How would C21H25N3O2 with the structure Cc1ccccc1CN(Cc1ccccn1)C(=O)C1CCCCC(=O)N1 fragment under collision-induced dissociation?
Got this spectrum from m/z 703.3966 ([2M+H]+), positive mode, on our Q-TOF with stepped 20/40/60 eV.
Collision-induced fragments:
peakList = {
    105.0698: (64, "C8H9+"),
    213.1397: (9, "C14H17N2+"),
    230.1320: 9,
    248.1402: (3, "C13H18N3O2+"),
    352.2024: (100, "C21H26N3O2+")
}
Ion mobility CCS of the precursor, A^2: 269.3
